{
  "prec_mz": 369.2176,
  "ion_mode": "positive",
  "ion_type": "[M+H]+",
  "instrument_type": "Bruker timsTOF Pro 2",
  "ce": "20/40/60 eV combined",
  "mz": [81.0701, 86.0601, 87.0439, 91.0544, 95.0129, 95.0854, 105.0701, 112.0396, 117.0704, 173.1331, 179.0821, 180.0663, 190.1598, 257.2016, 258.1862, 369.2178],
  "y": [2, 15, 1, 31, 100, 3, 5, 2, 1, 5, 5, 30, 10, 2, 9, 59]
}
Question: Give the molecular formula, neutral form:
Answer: C22H28N2O3
Question: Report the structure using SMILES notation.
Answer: O=C(CCCNC(=O)c1ccco1)NCC1(c2ccccc2)CCCCC1
